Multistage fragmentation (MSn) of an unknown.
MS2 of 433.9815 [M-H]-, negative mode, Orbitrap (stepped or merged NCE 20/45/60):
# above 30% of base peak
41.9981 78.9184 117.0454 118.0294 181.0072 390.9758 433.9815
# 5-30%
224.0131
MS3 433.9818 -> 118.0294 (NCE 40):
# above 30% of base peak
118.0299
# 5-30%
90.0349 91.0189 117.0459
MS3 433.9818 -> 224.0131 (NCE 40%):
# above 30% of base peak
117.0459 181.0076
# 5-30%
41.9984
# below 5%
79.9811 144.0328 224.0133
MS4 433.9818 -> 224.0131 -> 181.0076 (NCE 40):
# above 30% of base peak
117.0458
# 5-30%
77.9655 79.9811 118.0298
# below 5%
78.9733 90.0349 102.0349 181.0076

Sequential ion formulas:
C17H13BrN3O4S- -(C9H7BrO)-> C8H6N3O3S- -(CHNO)-> C7H5N2O2S-
Proposed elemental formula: C17H14BrN3O4S. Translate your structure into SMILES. Cc1cc(Br)ccc1CC(=O)NS(=O)(=O)c1cccc(-c2nnco2)c1.
